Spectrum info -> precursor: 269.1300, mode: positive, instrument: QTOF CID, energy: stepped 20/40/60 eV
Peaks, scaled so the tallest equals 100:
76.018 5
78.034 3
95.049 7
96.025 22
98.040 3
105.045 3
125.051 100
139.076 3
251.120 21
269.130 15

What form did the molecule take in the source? [M+H]+. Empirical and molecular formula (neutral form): C13H17FN2O3. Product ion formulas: 251.120 C13H16FN2O2+; 125.051 C6H6FN2+; 96.025 C5H3FN+; 95.049 C6H7O+; 76.018 C5H2N+. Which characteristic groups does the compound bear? carboxylic acid, pyridine, aryl fluoride. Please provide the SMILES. O=C(O)C(CNc1ncccc1F)C1CCOCC1. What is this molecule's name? 3-[(3-fluoropyridin-2-yl)amino]-2-(oxan-4-yl)propanoic acid.
